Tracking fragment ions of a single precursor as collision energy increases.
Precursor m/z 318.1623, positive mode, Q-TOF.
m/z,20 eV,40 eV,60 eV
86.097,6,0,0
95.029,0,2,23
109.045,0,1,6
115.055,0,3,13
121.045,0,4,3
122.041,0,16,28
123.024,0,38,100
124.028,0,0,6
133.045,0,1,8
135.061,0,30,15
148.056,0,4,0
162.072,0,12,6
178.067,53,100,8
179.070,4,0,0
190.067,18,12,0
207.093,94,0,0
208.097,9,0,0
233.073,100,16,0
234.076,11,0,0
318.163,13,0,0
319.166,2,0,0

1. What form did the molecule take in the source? [M+H]+
2. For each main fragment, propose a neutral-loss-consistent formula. 233.073 C12H10FN2O2+, 207.093 C11H12FN2O+, 190.067 C11H9FNO+, 178.067 C10H9FNO+, 162.072 C10H9FN+, 95.029 C6H4F+
3. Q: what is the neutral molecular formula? C17H20FN3O2
4. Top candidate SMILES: O=C(NCCc1coc(-c2ccc(F)cc2)n1)NC1CCCC1
